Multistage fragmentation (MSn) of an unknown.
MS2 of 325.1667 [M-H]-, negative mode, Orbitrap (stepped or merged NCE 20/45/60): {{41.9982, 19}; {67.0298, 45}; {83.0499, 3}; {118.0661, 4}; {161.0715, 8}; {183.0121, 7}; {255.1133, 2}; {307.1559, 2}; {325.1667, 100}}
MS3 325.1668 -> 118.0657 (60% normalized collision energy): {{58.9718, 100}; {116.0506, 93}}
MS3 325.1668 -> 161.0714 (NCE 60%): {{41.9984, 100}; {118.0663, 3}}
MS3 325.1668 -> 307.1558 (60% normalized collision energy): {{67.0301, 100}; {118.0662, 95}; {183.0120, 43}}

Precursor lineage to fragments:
C18H21N4O2- -(C10H13N3O2)-> C8H8N-
C18H21N4O2- -(C9H12N2O)-> C9H9N2O-
C18H21N4O2- -(H2O)-> C18H19N4O-
Write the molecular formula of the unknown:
C18H22N4O2
2D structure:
O=C(NC1CC(Cn2cccn2)CC1O)c1ccnc2c1CCC2
